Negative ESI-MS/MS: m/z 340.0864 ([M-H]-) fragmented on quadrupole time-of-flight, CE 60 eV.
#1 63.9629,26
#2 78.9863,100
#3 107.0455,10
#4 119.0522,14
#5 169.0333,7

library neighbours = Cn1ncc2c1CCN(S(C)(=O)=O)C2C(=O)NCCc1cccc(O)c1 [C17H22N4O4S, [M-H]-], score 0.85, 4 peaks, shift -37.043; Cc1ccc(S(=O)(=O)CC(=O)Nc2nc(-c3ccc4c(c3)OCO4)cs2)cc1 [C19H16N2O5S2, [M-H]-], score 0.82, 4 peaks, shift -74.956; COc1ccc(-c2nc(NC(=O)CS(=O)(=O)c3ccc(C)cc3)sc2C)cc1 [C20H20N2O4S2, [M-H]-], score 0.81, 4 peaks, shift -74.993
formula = C15H19NO6S
smiles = Cc1ccc(C(=O)N2CCOC(CC(=O)O)C2)cc1S(C)(=O)=O
name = 2-[4-(3-methanesulfonyl-4-methylbenzoyl)morpholin-2-yl]acetic acid
